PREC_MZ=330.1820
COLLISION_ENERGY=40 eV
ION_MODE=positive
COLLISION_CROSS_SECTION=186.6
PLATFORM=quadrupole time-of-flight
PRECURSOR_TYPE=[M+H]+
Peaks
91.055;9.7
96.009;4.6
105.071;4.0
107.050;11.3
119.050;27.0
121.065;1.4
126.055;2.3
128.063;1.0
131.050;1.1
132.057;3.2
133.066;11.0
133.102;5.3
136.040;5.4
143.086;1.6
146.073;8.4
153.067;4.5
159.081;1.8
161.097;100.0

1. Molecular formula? C18H23N3O3
2. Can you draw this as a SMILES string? CC1(C)CC(NC(=O)c2conc2C(C)(C)N)c2ccccc2O1
3. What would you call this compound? 3-(2-aminopropan-2-yl)-N-(2,2-dimethyl-3,4-dihydro-2H-1-benzopyran-4-yl)-1,2-oxazole-4-carboxamide
